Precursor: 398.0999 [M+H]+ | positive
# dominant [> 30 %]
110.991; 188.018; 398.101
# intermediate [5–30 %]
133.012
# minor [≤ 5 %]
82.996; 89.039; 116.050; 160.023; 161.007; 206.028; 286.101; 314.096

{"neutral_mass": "397.0919", "formula": "C20H19N3O2S2", "fragments": "188.018 C10H6NOS+; 160.023 C9H6NS+; 110.991 C5H3OS+", "smiles": "c1cccc(-c2scnc2C(=O)N2CCCN(C(=O)c3ccsc3)CC2)c1", "instrument": "Bruker timsTOF Pro 2", "collision_energy": "stepped 20/40/60 eV", "ccs": "189.5"}
